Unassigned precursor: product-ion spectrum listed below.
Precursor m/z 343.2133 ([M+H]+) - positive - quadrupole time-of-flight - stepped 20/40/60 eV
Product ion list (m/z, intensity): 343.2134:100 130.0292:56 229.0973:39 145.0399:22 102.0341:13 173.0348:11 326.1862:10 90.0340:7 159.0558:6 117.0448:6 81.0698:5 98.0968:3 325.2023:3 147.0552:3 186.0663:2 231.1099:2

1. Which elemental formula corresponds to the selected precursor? C19H27N4O2+
2. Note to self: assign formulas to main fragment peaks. 229.0973 C13H13N2O2+, 145.0399 C8H5N2O+, 130.0292 C8H4NO+
3. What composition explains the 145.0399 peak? C8H5N2O+
4. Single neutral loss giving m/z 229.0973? C6H14N2
5. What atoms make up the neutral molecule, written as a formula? C19H26N4O2
6. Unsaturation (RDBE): 9
7. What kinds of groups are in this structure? amide; primary amine; benzene ring; pyrrolidine
8. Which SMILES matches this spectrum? O=C(c1nn(CC(C)C)c(=O)c2ccccc12)N1CC(CN)CC1C
